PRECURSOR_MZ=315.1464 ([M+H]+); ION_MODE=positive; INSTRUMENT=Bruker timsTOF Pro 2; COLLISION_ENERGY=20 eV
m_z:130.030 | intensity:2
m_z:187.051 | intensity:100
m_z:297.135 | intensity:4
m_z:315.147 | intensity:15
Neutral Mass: 314.1379
Formula: C16H18N4O3
Fragments: 297.135 C16H17N4O2+; 187.051 C10H7N2O2+
Smiles: Cc1noc(-c2ccccc2C(=O)NC2CCCCNC2=O)n1
